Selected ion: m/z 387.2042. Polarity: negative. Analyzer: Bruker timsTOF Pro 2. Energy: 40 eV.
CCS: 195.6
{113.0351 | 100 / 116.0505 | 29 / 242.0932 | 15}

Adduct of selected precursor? [M+HCOO]-. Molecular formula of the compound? C19H26N4O2. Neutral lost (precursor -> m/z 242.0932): C7H15NO2. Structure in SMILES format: CC(NC(=O)NCCc1cccc(C#N)c1)C(=O)N1CCCCC1C.
